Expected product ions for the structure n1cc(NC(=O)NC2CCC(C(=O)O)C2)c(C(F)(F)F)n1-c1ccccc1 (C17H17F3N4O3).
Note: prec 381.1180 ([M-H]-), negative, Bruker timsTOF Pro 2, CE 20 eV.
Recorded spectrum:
dominant, > 30 %: 128.0713 [C6H10NO2-]
intermediate, 5–30 %: 154.0509 [C7H8NO3-]
minor, ≤ 5 %: 226.0600 [C10H7F3N3-]
CCS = 184.0
